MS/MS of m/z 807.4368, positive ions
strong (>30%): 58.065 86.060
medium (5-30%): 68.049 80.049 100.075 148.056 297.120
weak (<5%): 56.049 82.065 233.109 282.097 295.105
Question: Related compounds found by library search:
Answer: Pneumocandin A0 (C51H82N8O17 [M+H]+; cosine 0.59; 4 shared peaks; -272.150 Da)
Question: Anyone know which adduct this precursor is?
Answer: [M+H]+
Question: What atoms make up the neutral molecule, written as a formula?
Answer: C42H56F2N8O6
Question: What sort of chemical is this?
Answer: Organic acids and derivatives > Carboxylic acids and derivatives > Amino acids, peptides, and analogues
Question: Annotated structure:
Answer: CCC(NC(=O)C(C)NC)C(=O)N1CC(O)CC1Cc1c(-c2[nH]c3cc(F)ccc3c2CC2CC(O)CN2C(=O)C(CC)NC(=O)C(C)NC)[nH]c2cc(F)ccc12
Question: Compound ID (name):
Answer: Birinapant
Question: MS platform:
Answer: Orbitrap ID-X
Question: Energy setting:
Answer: 60% (normalized)
